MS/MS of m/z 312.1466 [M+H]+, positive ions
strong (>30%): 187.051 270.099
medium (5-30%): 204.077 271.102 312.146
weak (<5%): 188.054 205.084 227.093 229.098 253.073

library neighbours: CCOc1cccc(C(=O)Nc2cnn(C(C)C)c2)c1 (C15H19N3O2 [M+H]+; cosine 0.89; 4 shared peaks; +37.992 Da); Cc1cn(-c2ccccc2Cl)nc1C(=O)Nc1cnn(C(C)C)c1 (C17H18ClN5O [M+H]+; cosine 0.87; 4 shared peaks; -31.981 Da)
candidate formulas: C13H18FN5O3 (-0.1 ppm), C12H25NO6S (-3.0 ppm), C16H17N5O2 (+3.5 ppm), C21H17N3 (-9.4 ppm); 28 CHNOPSFCl formulas within 10 ppm
formula: C16H17N5O2
smiles: CC(C)c1noc2nc(C3CC3)cc(C(=O)Nc3cc[nH]n3)c12
instrument: Bruker timsTOF Pro 2
collision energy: 20 eV
ccs: 172.7
